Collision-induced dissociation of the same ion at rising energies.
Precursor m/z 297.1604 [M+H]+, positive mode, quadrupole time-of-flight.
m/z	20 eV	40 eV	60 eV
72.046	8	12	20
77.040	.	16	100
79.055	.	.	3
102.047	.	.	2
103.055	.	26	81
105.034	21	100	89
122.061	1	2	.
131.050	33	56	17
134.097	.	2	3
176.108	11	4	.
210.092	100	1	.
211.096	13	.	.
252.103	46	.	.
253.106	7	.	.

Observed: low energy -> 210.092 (C14H12NO+) base peak; high energy -> 77.040 (C6H5+) base peak.
formula: C18H20N2O2
smiles: CN(C)C(=O)CC(NC(=O)c1ccccc1)c1ccccc1
